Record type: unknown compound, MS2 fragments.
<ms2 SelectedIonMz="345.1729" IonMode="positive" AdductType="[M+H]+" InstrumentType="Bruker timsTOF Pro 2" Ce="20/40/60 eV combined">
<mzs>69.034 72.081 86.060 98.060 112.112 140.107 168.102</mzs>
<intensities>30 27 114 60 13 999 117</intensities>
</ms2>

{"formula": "C18H21FN4O2", "name": "N-[3-fluoro-4-(1H-pyrazol-1-yl)phenyl]-3-methyl-2-(2-oxopyrrolidin-1-yl)butanamide", "smiles": "CC(C)C(C(=O)Nc1ccc(-n2cccn2)c(F)c1)N1CCCC1=O"}
